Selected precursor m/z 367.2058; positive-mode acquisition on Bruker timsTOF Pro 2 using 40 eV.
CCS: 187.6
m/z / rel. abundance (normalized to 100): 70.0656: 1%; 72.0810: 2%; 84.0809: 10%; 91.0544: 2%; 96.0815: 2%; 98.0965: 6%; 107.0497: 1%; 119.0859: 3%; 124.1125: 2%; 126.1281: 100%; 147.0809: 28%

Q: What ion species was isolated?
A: [M+H]+
Q: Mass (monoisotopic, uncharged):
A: 366.1977
Q: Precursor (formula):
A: C19H31N2O3S+
Q: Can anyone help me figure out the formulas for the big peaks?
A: 147.0809 C10H11O+; 126.1281 C8H16N+; 98.0965 C6H12N+; 84.0809 C5H10N+
Q: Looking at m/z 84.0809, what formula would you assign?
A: C5H10N+
Q: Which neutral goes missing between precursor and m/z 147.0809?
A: C9H20N2O2S
Q: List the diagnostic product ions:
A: 91.0544 = benzyl/tropylium; 84.0809 = tetrahydropyridinium (piperidine type)
Q: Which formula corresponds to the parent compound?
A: C19H30N2O3S
Q: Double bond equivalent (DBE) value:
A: 6
Q: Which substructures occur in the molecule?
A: tertiary amine; sulfonamide; benzene ring; piperidine
Q: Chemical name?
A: 2-(2,3-dihydro-1-benzofuran-5-yl)-N-methyl-N-(1-propylpiperidin-4-yl)ethane-1-sulfonamide
Q: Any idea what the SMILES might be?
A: CCCN1CCC(N(C)S(=O)(=O)CCc2ccc3c(c2)CCO3)CC1
